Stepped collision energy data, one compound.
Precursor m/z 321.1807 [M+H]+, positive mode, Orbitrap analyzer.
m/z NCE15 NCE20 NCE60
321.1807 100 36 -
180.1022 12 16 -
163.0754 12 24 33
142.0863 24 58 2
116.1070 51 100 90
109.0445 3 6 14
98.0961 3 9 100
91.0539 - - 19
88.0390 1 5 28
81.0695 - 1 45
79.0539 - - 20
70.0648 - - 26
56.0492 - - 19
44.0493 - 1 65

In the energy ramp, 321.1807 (C17H25N2O4+) starts as the base peak and 98.0961 (C6H12N+) ends as it.
Fragments: 180.1022 C10H14NO2+; 163.0754 C10H11O2+; 142.0863 C7H12NO2+; 116.1070 C6H14NO+; 98.0961 C6H12N+; 91.0539 C7H7+; 81.0695 C6H9+; 79.0539 C6H7+
Formula: C17H24N2O4
Smiles: C1(CO)CCCN(C(=O)NCCc2ccc3c(c2)OCCO3)C1
